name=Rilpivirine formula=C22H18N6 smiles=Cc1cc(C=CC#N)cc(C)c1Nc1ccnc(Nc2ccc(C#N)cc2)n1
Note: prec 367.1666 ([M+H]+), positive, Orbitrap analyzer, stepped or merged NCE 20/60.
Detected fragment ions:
mz_values <- c(367.1660, 195.0915, 182.0837, 192.0681, 207.0916, 129.0696, 156.0805, 180.0807, 197.1072, 128.0618, 144.0554, 224.1183, 154.0649, 206.0838, 168.0808, 181.0757, 196.0993, 209.0947, 183.0916, 153.0697)
intensity_values <- c(1.00, 0.24, 0.18, 0.17, 0.13, 0.11, 0.10, 0.10, 0.08, 0.07, 0.06, 0.06, 0.05, 0.05, 0.05, 0.04, 0.04, 0.04, 0.03, 0.03)
